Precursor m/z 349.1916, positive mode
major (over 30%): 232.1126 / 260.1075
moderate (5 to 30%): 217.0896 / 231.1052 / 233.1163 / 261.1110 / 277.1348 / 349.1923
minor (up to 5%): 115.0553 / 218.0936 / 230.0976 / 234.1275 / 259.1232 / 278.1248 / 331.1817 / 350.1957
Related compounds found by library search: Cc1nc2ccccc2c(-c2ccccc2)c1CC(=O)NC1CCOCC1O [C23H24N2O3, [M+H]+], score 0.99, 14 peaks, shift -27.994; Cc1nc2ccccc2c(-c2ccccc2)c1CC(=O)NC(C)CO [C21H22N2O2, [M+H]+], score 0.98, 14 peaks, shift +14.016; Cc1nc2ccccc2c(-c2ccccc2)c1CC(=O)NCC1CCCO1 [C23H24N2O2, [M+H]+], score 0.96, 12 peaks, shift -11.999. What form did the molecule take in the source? [M+H]+. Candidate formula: C22H24N2O2. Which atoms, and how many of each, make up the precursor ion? C22H25N2O2+. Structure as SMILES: Cc1nc2ccccc2c(-c2ccccc2)c1CC(=O)NC(C)CCO. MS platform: Bruker timsTOF Pro 2. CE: 40 eV. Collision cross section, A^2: 184.1.
